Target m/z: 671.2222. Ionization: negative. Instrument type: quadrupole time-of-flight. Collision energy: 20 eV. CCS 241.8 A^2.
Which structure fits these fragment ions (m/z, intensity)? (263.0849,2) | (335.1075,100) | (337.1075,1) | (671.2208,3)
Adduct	[2M-H]-
Formula	C16H20N2O4S
Precursor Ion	C32H39N4O8S2-
